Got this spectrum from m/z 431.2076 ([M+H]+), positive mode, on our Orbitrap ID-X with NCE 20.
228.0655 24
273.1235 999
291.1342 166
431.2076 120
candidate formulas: C25H26N4O3 (-0.4 ppm), C10H27F5N10OS (-1.6 ppm), C11H28F5N8O2P (+2.4 ppm); 68 CHNOPSFCl formulas within 5 ppm
formula: C25H26N4O3
groups: lactam; ketone; tertiary amine; benzene ring; pyrazole
smiles: n1cc(C(O)=C2C(=O)C(=O)N(CCN(C)C)C2c2ccccc2)c(C)n1-c1ccccc1
